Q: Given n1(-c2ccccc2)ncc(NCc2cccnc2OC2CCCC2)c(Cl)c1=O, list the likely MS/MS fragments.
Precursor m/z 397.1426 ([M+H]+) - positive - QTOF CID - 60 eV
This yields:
strong [over 30%]: [80.050 [C5H6N+]	108.045 [C6H6NO+]	222.043 [C10H9ClN3O+]]
medium [5 to 30%]: [78.035 [C5H4N+]	92.050 [C6H6N+]	104.050 [C7H6N+]]
weak [up to 5%]: [77.039 [C6H5+]	128.986 [C4H2ClN2O+]]
CCS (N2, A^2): 194.4
